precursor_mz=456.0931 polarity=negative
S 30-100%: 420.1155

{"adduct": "[M+Cl]-", "formula": "C20H24ClN3O3S", "fragments": "420.1155 C20H23ClN3O3S-", "neutral_losses": "ClH (hydrogen chloride) to 420.1155", "smiles": "O=C(c1cc(S(=O)(=O)N2CCCC2Cc2ccccc2Cl)c[nH]1)N1CCCC1", "instrument": "Orbitrap ID-X", "collision_energy": "15% (normalized)"}
